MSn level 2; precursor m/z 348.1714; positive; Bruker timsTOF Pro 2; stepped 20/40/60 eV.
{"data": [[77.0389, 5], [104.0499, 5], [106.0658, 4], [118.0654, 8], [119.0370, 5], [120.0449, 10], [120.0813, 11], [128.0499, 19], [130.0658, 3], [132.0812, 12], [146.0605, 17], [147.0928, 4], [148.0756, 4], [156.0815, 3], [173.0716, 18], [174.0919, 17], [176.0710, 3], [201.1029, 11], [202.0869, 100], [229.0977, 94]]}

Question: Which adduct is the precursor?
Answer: [M+H]+
Question: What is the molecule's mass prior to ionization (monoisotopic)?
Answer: 347.1634
Question: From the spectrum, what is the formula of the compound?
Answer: C21H21N3O2
Question: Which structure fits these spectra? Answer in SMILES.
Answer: N#CCCN(C(=O)CCC(=O)N1CCc2ccccc21)c1ccccc1
